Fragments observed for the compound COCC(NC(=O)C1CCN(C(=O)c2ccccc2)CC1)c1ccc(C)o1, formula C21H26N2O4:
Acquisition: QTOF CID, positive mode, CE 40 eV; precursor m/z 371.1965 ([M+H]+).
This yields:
• m/z 77.0393 intensity 18 ann C6H5+
• m/z 79.0548 intensity 13 ann C6H7+
• m/z 81.0710 intensity 7 ann C6H9+
• m/z 97.0655 intensity 30 ann C6H9O+
• m/z 105.0342 intensity 58 ann C7H5O+
• m/z 107.0500 intensity 8 ann C7H7O+
• m/z 109.0653 intensity 84 ann C7H9O+
• m/z 111.0813 intensity 18 ann C7H11O+
• m/z 124.0765 intensity 4 ann C7H10NO+
• m/z 139.0766 intensity 100 ann C8H11O2+
• m/z 188.1075 intensity 14 ann C12H14NO+
• m/z 216.1011 intensity 5
• m/z 233.1292 intensity 3 ann C13H17N2O2+
CCS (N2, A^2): 190.5
